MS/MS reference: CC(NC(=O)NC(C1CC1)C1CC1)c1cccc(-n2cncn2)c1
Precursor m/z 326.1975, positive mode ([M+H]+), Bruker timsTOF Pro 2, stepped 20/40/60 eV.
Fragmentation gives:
67.0547	4	C5H7+
77.0391	4	C6H5+
91.0546	4	C7H7+
93.0704	13	C7H9+
95.0861	100	C7H11+
112.1127	3	C7H14N+
172.0879	5	C10H10N3+
215.0934	9	C11H11N4O+
326.1990	17	C18H24N5O+
CCS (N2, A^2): 179.7
